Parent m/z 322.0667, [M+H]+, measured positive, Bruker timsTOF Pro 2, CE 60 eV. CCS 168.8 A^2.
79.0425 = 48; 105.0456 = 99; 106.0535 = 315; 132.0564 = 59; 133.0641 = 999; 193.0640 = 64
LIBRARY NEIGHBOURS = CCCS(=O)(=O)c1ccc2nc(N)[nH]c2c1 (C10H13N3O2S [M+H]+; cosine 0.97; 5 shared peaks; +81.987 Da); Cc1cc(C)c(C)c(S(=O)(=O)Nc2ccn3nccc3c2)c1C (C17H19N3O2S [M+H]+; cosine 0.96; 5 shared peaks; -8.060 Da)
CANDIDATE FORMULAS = C11H19ClF3NS2 (-1.7 ppm), C14H12FN3O3S (+3.4 ppm), C11H13F6NOS (-8.7 ppm); 77 CHNOPSFCl formulas within 10 ppm
FORMULA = C14H12FN3O3S
RDBE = 10
SMILES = c1(S(=O)(=O)Nc2cccc3[nH]cnc23)ccc(OC)cc1F
